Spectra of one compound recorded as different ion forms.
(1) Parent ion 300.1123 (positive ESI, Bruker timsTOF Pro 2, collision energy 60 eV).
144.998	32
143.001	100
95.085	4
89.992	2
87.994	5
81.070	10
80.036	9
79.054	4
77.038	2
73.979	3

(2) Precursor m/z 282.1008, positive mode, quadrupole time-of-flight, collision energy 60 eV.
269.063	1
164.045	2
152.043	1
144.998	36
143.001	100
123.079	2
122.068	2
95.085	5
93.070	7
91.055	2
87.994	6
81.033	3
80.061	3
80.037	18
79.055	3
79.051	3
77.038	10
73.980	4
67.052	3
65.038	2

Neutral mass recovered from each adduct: 299.1050 from 300.1123 as [M+H]+; 299.1041 from 282.1008 as [M+H-H2O]+.
{"formula": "C13H18ClN3O3", "fragments": "from the [M+H-H2O]+ precursor, 143.001 C5H4ClN2O+; 95.085 C7H11+; 93.070 C7H9+; 80.037 C4H4N2+; 77.038 C6H5+", "smiles": "C(=O)(O)CC1(NC(=O)c2nn(C)cc2Cl)CCCCC1"}
